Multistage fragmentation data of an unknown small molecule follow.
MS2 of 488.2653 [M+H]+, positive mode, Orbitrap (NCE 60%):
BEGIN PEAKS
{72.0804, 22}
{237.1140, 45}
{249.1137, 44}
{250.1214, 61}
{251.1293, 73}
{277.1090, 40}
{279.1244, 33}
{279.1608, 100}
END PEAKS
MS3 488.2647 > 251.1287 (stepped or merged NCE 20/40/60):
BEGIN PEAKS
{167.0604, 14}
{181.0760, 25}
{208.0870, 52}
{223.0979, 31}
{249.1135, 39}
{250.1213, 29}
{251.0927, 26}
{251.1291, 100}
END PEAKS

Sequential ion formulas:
C28H34N5O3+ -(C13H19NO3)-> C15H15N4+
FORMULA	C28H33N5O3
SMILES	c12c(N(CC)CC)ncnc1c(-c1ccccc1)cn2CC(=O)NCCc1ccc(OC)c(OC)c1
NAME	2-[4-(diethylamino)-7-phenyl-5H-pyrrolo[3,2-d]pyrimidin-5-yl]-N-[2-(3,4-dimethoxyphenyl)ethyl]acetamide
